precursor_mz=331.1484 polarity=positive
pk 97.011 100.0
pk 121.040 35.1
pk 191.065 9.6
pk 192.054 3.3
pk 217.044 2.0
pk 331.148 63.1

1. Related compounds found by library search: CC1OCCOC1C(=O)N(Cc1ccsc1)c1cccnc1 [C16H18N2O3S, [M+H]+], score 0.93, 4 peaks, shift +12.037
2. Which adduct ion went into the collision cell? [M+H]+
3. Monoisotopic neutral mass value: 330.1402
4. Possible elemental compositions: C13H17F3N6O (-1.4 ppm), C18H22N2O2S (+2.8 ppm), C20H20F2O2 (-6.1 ppm); 59 CHNOPSFCl formulas within 10 ppm
5. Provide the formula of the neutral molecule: C18H22N2O2S
6. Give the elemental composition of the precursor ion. C18H23N2O2S+
7. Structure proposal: CC(C)C1OCCC1C(=O)N(Cc1ccsc1)c1cccnc1
8. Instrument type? Bruker timsTOF Pro 2
9. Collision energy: stepped 20/40/60 eV
10. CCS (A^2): 182.9
